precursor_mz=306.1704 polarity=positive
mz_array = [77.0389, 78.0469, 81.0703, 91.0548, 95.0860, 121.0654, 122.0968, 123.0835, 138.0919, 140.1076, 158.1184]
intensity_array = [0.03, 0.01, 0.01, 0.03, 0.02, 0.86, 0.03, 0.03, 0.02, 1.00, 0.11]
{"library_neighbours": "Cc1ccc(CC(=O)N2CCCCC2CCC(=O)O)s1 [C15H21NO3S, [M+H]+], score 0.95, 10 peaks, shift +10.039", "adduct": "[M+H]+", "formula": "C17H23NO4", "fragments": "158.1184 C8H16NO2+, 140.1076 C8H14NO+, 121.0654 C8H9O+", "diagnostic_ions": "121.0654 = methoxybenzyl; 91.0548 = benzyl/tropylium; 77.0389 = phenyl", "groups": "carboxylic acid; amide; methoxy; benzene ring; piperidine", "smiles": "COc1ccc(CC(=O)N2CCCCC2CCC(=O)O)cc1", "instrument": "Bruker timsTOF Pro 2", "collision_energy": "40 eV", "ccs": "172.2"}
